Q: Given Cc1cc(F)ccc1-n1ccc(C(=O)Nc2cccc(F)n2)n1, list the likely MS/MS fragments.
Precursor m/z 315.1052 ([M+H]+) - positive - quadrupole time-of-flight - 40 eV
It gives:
297.096 4
203.062 100
175.067 5
160.044 23
148.056 11
146.041 3
135.049 4
96.025 9
